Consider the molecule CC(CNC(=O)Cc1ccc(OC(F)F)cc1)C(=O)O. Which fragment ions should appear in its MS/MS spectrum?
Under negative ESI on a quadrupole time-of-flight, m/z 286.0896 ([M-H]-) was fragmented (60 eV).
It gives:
mz        RA        assignment
73.0296   361       C3H5O2-
85.0296   38        C4H5O2-
102.0564  999       C4H8NO2-
106.0420  26        C7H6O-
107.0511  25
115.0192  157       C8H3O-
132.0213  129       C8H4O2-
